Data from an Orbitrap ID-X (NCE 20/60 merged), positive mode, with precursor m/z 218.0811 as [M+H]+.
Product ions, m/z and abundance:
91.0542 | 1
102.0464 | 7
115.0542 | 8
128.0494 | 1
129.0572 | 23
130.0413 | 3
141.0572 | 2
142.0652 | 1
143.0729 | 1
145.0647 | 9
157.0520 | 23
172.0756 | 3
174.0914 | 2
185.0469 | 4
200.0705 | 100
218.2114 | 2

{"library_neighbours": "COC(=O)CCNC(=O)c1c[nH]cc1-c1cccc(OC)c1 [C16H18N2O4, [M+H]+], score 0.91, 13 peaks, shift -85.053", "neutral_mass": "217.0739", "formula": "C12H11NO3", "fragments": "200.0705 C12H10NO2+, 185.0469 C11H7NO2+, 157.0520 C10H7NO+, 129.0572 C9H7N+", "smiles": "COc1cccc(-c2c[nH]cc2C(=O)O)c1"}
